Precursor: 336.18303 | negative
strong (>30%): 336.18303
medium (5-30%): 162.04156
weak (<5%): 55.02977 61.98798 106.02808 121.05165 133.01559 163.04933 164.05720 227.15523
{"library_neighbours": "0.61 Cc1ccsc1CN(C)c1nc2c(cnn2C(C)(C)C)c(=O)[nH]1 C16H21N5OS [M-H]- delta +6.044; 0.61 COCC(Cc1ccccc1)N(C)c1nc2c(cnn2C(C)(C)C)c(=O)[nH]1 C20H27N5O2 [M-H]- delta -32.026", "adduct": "[M-H]-", "formula": "C19H23N5O", "fragments": "164.05720 C6H6N5O-, 162.04156 C6H4N5O-", "smiles": "Cc1ccc(C2(CNc3nc4[nH]ncc4c(=O)[nH]3)CCCC2)c(C)c1", "instrument": "Orbitrap ID-X", "collision_energy": "merged NCE 20/45/60"}
